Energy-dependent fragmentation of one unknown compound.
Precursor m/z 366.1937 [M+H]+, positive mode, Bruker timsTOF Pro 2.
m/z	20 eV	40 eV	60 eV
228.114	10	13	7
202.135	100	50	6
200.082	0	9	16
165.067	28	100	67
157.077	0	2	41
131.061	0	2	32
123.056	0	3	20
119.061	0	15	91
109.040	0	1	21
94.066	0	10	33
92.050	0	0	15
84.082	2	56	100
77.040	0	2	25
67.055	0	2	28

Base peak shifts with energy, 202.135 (C12H16N3+) first, then 84.082 (C5H10N+) at the top of the ramp.
fragments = 228.114 C13H14N3O+; 202.135 C12H16N3+; 200.082 C11H10N3O+; 165.067 C8H9N2O2+; 157.077 C10H9N2+; 131.061 C8H7N2+; 123.056 C6H7N2O+; 119.061 C7H7N2+
formula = C20H23N5O2
smiles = O=C(Nc1noc2c1CCCC2)N1CCC(n2ncc3ccccc32)CC1
name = 4-(1H-indazol-1-yl)-N-(4,5,6,7-tetrahydro-1,2-benzoxazol-3-yl)piperidine-1-carboxamide
